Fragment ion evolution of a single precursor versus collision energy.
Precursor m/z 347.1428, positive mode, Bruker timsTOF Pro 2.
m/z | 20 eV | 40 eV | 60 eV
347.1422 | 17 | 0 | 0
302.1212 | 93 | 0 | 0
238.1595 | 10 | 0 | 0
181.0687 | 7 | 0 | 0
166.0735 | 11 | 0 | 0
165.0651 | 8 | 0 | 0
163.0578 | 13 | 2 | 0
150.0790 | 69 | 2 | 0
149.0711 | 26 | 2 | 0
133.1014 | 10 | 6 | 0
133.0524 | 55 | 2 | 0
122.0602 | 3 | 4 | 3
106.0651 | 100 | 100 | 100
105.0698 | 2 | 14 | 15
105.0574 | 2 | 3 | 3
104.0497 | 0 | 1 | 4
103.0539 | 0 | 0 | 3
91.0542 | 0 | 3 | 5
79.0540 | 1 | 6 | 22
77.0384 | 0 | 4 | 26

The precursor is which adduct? [M+H]+. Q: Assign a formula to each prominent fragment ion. 302.1212 C17H20NO2S+; 150.0790 C8H10N2O+; 149.0711 C8H9N2O+; 133.1014 C10H13+; 133.0524 C8H7NO+; 106.0651 C7H8N+; 105.0698 C8H9+; 79.0540 C6H7+. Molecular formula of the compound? C18H22N2O3S. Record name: 2-[4-(2,6-diethylbenzenesulfonamido)phenyl]acetamide. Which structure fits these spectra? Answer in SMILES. CCc1cccc(CC)c1S(=O)(=O)Nc1ccc(CC(N)=O)cc1.
